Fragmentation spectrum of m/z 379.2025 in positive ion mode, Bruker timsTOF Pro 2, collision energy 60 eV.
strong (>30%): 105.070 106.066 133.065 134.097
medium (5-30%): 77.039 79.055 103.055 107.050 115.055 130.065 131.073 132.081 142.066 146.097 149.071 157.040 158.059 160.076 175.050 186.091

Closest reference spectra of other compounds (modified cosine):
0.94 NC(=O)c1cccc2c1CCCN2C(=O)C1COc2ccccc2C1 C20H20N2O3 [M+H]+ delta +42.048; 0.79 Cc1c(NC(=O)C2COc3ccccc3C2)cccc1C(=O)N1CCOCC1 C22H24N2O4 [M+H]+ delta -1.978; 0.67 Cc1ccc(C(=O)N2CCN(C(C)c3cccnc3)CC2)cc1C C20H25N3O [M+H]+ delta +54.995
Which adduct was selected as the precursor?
[M+H]+
Which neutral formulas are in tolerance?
C23H26N2O3 (+2.3 ppm), C10H26ClF3N10 (-8.0 ppm), C20H36Cl2S (+9.9 ppm); 62 CHNOPSFCl formulas within 10 ppm
Predicted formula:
C23H26N2O3
Annotate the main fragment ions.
186.091 C12H12NO+; 134.097 C9H12N+; 133.065 C9H9O+; 132.081 C9H10N+; 106.066 C7H8N+; 105.070 C8H9+; 79.055 C6H7+; 77.039 C6H5+
Assigned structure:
CC(C)NC(=O)c1cccc2c1CCCN2C(=O)C1COc2ccccc2C1
